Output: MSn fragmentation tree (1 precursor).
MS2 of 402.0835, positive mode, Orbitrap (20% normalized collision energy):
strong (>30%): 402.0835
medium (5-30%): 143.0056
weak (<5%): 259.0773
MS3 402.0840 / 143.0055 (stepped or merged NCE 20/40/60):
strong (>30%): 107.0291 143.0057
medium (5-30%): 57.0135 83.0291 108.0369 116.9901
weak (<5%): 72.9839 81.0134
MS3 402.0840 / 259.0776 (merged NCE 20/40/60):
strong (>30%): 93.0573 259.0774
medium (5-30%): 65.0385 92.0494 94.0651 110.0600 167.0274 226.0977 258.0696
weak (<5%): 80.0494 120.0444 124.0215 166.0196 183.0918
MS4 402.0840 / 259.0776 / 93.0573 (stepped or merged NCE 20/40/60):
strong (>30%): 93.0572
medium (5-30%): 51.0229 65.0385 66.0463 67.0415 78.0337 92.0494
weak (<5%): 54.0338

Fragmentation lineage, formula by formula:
C20H18ClFN3OS+, minus C13H13N3OS gives C7H5ClF+
C20H18ClFN3OS+, minus C7H5ClF gives C13H13N3OS+, minus C7H6N2OS gives C6H7N+
{"adduct": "[M+H]+", "formula": "C20H17ClFN3OS", "smiles": "O=c1nc(SCc2c(F)cccc2Cl)c2c(n1Cc1ccccn1)CCC2"}
